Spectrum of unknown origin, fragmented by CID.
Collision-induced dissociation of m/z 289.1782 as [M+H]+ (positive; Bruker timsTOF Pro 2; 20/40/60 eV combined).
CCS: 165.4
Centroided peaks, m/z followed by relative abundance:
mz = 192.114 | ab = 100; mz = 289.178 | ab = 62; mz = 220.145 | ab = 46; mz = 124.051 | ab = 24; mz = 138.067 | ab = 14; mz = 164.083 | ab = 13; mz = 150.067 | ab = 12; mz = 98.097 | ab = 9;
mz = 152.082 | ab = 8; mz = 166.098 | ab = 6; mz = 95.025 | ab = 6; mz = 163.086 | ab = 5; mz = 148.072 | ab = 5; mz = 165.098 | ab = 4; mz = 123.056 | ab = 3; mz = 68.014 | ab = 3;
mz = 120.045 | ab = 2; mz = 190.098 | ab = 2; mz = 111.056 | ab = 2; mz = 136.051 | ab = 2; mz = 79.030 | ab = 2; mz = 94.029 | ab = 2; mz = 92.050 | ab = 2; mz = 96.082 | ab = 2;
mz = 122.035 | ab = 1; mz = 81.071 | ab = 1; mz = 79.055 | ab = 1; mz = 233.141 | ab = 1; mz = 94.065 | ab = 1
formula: C14H20N6O
name: 4-ethoxy-6-{4-[(1H-1,2,3-triazol-1-yl)methyl]piperidin-1-yl}pyrimidine
smiles: n1cnc(OCC)cc1N1CCC(Cn2ccnn2)CC1
